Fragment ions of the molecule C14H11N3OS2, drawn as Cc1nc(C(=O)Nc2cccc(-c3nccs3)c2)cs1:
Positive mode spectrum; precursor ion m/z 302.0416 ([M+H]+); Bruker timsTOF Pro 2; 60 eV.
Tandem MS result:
≤ 5 %: m/z 70.9950	89.0389	133.0114	134.0080	203.0280 [C10H7N2OS+]
5–30 %: m/z 84.9744	116.0498	127.9967	160.0223 [C9H6NS+]
> 30 %: m/z 98.0060 [C4H4NS+]	126.0013 [C5H4NOS+]
